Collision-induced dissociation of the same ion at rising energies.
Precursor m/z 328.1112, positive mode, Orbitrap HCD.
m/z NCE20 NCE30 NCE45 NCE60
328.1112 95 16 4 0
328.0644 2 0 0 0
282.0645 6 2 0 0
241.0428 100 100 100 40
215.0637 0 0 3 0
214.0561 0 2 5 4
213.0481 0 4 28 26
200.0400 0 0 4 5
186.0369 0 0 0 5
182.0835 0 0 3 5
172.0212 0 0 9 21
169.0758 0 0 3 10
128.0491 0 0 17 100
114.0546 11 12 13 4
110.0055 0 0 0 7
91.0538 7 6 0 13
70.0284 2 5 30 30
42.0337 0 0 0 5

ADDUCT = [M+H]+
FORMULA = C17H17N3O2S
SMILES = Cc1nn(-c2ccccc2)c2sc(C(=O)N3CCOCC3)cc12
